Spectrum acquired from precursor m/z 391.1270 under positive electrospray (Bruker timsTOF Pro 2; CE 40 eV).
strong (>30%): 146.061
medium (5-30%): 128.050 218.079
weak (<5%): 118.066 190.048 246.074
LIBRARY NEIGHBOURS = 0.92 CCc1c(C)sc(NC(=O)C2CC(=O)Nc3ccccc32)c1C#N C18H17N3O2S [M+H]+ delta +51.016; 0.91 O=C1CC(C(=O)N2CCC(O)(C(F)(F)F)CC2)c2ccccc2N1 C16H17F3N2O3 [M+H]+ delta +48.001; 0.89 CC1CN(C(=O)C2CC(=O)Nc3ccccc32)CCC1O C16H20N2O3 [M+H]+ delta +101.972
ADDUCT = [M+H]+
FORMULA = C20H17F3N2O3
FRAGMENTS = 218.079 C10H11F3NO+; 190.048 C8H7F3NO+; 128.050 C9H6N+
SMILES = O=C1CC(C(=O)N2CCCc3cc(OC(F)(F)F)ccc32)c2ccccc2N1
